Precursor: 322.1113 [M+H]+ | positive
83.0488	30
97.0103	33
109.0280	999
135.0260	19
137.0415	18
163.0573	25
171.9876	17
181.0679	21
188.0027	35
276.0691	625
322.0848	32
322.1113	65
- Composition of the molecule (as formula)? C16H19NO4S
- Annotated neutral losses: C2H6O (ethanol) to 276.0691
- Structure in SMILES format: CCOC(=O)c1c(NC(=O)c2ccoc2C)sc(C)c1CC
- MS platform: Orbitrap ID-X
- Energy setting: NCE 20/30/60 merged
